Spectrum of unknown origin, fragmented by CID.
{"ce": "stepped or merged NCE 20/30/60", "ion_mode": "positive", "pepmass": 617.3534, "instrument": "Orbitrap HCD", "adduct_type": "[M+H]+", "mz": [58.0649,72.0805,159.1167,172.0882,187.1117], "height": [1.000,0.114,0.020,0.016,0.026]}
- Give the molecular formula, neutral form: C32H48N4O8
- Which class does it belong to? Phenylpropanoids and polyketides > Macrolactams
- Structure, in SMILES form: COC1C=CC=C(C)C(=O)NC2=CC(=O)C(NCCN(C)C)=C(CC(C)CC(OC)C(O)C(C)C=C(C)C1OC(N)=O)C2=O
- Which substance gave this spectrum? alvespimycin
